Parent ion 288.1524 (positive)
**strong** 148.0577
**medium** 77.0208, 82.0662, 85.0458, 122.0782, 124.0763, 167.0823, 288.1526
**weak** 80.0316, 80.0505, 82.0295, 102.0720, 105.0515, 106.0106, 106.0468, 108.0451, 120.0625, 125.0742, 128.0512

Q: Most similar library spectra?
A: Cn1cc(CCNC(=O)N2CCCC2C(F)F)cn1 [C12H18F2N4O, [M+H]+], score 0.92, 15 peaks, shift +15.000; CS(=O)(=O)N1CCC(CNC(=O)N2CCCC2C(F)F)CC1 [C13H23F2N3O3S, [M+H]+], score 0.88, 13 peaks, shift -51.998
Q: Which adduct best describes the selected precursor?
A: [M+H]+
Q: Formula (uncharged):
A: C13H19F2N3O2
Q: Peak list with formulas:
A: 148.0577 C6H8F2NO+; 122.0782 C5H10F2N+; 85.0458 C5H6F+; 82.0662 C5H8N+; 77.0208 C3H3F2+
Q: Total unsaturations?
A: 5
Q: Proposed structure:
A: Cc1noc(C)c1CCNC(=O)N1CCCC1C(F)F
Q: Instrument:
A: Bruker timsTOF Pro 2
Q: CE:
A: 20/40/60 eV combined
Q: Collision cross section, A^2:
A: 157.6
